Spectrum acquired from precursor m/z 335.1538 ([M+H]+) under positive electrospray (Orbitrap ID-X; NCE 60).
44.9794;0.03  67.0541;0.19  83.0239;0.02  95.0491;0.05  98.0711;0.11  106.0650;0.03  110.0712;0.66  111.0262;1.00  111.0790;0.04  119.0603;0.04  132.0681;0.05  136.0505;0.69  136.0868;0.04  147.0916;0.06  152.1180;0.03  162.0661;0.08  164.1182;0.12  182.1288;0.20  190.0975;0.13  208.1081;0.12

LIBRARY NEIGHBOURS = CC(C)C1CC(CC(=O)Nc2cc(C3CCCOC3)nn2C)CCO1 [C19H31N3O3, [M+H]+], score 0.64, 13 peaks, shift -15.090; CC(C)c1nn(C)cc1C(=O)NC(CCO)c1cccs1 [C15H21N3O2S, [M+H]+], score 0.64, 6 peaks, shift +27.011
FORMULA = C16H22N4O2S
GROUPS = urea; thiophene; pyrazole
SMILES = CC(NC(=O)Nc1cc(C2CCCOC2)nn1C)c1cccs1
